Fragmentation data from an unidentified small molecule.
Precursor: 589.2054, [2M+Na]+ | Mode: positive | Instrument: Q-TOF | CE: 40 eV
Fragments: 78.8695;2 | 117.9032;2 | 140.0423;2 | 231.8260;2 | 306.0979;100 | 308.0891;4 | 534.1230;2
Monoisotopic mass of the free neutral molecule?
283.1088
Which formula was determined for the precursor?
C26H36Cl2N6NaO4+
Annotate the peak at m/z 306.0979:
C13H18ClN3NaO2+
MolecularFormula:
C13H18ClN3O2
Canonical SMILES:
CNC(=O)CC1(O)CCCN(c2ccncc2Cl)C1
Assigned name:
2-[1-(3-chloropyridin-4-yl)-3-hydroxypiperidin-3-yl]-N-methylacetamide
